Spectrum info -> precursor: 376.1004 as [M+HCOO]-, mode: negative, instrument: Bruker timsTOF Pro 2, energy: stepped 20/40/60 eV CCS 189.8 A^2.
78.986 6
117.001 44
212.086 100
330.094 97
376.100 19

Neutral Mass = 331.1024
Candidate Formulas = C13H21N3O3S2 (-0.7 ppm), C13H18F5NOS (-2.2 ppm), C9H20F2N5O2PS (-6.5 ppm), C9H21N3O8S (-8.3 ppm); 63 CHNOPSFCl formulas within 10 ppm
Formula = C13H21N3O3S2
Precursor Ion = C14H22N3O5S2-
Rdbe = 5
Smiles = CC(C)c1nc(CCNC(=O)NC2CCS(=O)(=O)C2)cs1
Name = 1-(1,1-dioxo-1lambda6-thiolan-3-yl)-3-{2-[2-(propan-2-yl)-1,3-thiazol-4-yl]ethyl}urea
